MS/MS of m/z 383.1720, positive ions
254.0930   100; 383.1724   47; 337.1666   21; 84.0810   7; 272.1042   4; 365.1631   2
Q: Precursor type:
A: [M+H]+
Q: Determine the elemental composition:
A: C20H22N4O4
Q: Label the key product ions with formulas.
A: 337.1666 C19H21N4O2+; 254.0930 C14H12N3O2+; 84.0810 C5H10N+
Q: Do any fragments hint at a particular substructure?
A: 84.0810 = tetrahydropyridinium (piperidine type)
Q: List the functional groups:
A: carboxylic acid; amide; benzene ring; piperidine; pyrimidine
Q: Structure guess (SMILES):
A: c1(C(=O)Nc2cccc(C(=O)N3CCCCC3C(=O)O)c2)cnc(C)nc1C
Q: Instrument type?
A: Bruker timsTOF Pro 2
Q: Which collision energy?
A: 20 eV
Q: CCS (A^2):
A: 184.5
